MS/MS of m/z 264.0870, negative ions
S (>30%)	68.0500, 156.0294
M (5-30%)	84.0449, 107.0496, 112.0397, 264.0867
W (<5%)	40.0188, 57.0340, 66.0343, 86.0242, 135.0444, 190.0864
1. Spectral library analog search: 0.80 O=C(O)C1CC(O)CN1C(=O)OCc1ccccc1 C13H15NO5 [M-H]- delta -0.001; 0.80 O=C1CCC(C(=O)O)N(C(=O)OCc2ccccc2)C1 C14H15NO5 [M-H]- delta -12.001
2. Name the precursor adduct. [M-H]-
3. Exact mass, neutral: 265.0950
4. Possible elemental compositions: C8H15F4NO4 (+2.1 ppm), C14H16FNOS (+2.3 ppm), C13H15NO5 (-2.8 ppm), C9H11F4N5 (-2.9 ppm); 7 CHNOPSFCl formulas within 5 ppm
5. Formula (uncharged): C13H15NO5
6. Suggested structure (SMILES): O=C(O)C1COCCN1C(=O)OCc1ccccc1
7. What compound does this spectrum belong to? 4-Cbz-Morpholine-3-carboxylic acid
8. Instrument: Orbitrap ID-X
9. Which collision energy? NCE 15/20/60 merged
